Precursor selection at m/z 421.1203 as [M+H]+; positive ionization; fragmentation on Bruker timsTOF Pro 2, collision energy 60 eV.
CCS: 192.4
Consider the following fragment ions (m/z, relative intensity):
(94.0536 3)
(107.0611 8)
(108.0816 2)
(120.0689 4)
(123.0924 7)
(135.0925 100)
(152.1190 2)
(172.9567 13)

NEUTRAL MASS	420.1120
CANDIDATE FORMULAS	C20H22Cl2N4O2 (+2.5 ppm), C26H17ClN4 (-2.7 ppm), C14H21ClN6O7 (-7.1 ppm); 241 CHNOPSFCl formulas within 10 ppm
FORMULA	C20H22Cl2N4O2
PRECURSOR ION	C20H23Cl2N4O2+
FRAGMENTS	172.9567 C7H3Cl2O+, 135.0925 C8H11N2+, 123.0924 C7H11N2+, 120.0689 C7H8N2+, 107.0611 C6H7N2+
SMILES	O=C(NCc1cnc2n1CCCC2)C1CCCN1C(=O)c1ccc(Cl)c(Cl)c1
NAME	1-(3,4-dichlorobenzoyl)-N-({5H,6H,7H,8H-imidazo[1,2-a]pyridin-3-yl}methyl)pyrrolidine-2-carboxamide
